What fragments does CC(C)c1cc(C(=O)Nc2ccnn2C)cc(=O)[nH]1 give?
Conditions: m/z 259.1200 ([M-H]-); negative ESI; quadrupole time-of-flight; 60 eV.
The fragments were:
1) 92.0510(15%)
2) 94.0296(7%)
3) 107.0116(2%)
4) 108.0205(4%)
5) 108.0824(100%)
6) 120.0444(13%)
7) 120.0552(3%)
8) 121.0535(3%)
9) 136.0750(5%)
10) 243.0873(5%)
Collision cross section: 166.2
